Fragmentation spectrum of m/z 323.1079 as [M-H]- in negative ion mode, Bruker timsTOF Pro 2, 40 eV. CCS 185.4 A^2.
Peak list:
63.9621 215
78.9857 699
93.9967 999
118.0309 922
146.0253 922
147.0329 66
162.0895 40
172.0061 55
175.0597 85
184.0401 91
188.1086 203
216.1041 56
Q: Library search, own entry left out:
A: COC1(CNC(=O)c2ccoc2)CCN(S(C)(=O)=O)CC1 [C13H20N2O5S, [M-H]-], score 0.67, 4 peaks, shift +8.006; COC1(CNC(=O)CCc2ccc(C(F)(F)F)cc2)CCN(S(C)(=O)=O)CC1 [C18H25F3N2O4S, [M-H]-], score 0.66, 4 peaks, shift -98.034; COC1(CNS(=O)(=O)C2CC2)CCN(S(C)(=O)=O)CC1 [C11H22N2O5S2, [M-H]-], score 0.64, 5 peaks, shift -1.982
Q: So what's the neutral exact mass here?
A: 324.1144
Q: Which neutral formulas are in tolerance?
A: C15H20N2O4S (+2.5 ppm), C12H18F6O3 (-2.6 ppm), C13H25O5PS (-2.6 ppm), C10H20F4N2O3S (+6.5 ppm), C21H15F3 (+8.0 ppm); 60 CHNOPSFCl formulas within 10 ppm
Q: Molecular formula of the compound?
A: C15H20N2O4S
Q: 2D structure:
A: C#CCN(C(=O)c1ccc(CNS(C)(=O)=O)o1)C1CCCC1
